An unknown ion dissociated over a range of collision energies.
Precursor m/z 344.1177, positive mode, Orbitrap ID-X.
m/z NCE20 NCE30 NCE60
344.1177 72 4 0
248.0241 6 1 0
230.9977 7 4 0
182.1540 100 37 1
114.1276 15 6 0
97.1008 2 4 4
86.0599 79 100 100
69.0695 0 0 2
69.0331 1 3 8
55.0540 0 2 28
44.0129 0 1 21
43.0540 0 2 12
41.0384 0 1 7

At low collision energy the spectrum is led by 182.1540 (C11H20NO+); at high energy, 86.0599 (C4H8NO+) takes over.
How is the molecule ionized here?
[M+H]+
Annotate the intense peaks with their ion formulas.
182.1540 C11H20NO+; 114.1276 C7H16N+; 86.0599 C4H8NO+; 55.0540 C4H7+; 44.0129 CH2NO+; 43.0540 C3H7+
Write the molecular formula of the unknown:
C17H23Cl2NO2
Resolved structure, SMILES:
O=C(CCCOc1ccc(Cl)cc1Cl)NC1CCCCCC1
